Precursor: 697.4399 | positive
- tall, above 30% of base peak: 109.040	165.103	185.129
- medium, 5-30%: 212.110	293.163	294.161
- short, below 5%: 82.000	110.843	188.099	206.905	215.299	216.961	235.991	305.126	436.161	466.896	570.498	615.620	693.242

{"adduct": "[2M+H]+", "neutral_mass": "348.2161", "formula": "C18H28N4O3", "fragments": "293.163 C14H21N4O3+; 185.129 C9H17N2O2+; 165.103 C9H13N2O+; 109.040 C5H5N2O+", "smiles": "CC(=O)N1CCOC2CCN(C(=O)c3cn(C(C)(C)C)nc3C)CC21", "name": "1-[6-(1-tert-butyl-3-methyl-1H-pyrazole-4-carbonyl)-octahydro-2H-pyrido[4,3-b][1,4]oxazin-4-yl]ethan-1-one", "instrument": "Bruker timsTOF Pro 2", "collision_energy": "60 eV", "ccs": "251.7"}
